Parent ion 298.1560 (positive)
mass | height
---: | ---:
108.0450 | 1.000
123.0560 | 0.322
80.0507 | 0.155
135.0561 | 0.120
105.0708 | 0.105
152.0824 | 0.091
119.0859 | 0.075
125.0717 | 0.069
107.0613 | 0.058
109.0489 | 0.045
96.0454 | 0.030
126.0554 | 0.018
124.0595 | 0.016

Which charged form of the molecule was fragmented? [M+H]+. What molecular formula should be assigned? C17H19N3O2. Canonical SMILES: Cc1ccccc1CCC(=O)N1CCc2nc[nH]c(=O)c2C1. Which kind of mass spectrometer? Bruker timsTOF Pro 2. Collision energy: 40 eV.
